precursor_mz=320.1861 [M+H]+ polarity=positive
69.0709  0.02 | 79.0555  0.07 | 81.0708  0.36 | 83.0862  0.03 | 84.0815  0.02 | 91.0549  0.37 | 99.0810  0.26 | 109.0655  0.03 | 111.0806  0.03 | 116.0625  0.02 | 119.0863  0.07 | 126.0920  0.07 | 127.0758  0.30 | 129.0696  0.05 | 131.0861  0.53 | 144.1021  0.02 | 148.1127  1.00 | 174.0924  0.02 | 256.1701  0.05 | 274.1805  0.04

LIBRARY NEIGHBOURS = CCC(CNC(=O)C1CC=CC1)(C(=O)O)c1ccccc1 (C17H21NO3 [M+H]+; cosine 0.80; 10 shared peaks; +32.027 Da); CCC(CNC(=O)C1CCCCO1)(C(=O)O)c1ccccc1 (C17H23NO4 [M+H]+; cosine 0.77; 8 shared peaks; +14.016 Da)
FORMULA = C18H25NO4
FRAGMENTS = 148.1127 C10H14N+; 131.0861 C10H11+; 91.0549 C7H7+
SMILES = CCC(CNC(=O)C1CCOC(C)C1)(C(=O)O)c1ccccc1
INSTRUMENT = Bruker timsTOF Pro 2
COLLISION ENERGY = 40 eV
CCS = 172.4
